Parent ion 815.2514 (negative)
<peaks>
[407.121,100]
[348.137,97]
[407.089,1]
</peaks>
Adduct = [2M-H]-
Formula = C18H24N4O3S2
Instrument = Bruker timsTOF Pro 2
Collision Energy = 60 eV
Ccs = 281.1
